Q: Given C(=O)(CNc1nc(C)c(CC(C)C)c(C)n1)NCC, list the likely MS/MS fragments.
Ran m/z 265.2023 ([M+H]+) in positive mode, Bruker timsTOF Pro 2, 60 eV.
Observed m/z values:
Big peaks [30-100%]: 122.0839; 149.0952
Mid-size peaks [5-30%]: 80.0494; 94.0652; 107.0605; 108.0807; 119.0603; 120.0678; 121.0763; 134.0716; 148.0874; 192.1495
Small peaks [0-5%]: 66.0342; 67.0414; 77.0384; 79.0417; 81.0574; 105.0449; 105.0699; 131.0727
CCS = 166.5
